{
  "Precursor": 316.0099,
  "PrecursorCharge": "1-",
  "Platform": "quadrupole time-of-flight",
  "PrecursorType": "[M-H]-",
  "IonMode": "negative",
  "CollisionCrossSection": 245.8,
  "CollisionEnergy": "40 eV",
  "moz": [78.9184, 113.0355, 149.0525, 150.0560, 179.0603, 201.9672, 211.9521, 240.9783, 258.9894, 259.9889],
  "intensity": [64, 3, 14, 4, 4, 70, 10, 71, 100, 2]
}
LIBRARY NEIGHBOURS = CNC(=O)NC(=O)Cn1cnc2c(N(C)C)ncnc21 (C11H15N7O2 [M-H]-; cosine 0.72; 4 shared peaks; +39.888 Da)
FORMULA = C11H13BrFN3O2
FRAGMENTS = 258.9894 C9H9BrFN2O-; 240.9783 C9H7BrFN2-; 201.9672 C7H6BrFN-; 149.0525 C8H6FN2-; 78.9184 Br-
DIAGNOSTIC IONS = 78.9184 = bromide
SMILES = Cc1cc(F)c(Br)cc1NC(=O)CNC(=O)NC
